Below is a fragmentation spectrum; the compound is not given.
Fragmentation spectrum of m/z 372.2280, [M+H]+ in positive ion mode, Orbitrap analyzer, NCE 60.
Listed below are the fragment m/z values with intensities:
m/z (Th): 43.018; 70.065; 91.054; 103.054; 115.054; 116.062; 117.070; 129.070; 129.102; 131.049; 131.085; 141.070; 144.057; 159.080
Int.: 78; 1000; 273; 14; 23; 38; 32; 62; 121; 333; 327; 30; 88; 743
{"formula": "C21H29N3O3", "groups": "amide, urea, benzene ring, pyrrolidine, furan", "smiles": "CCc1oc2ccccc2c1CN(C)C(=O)C1CCCN1C(=O)NC(C)C"}
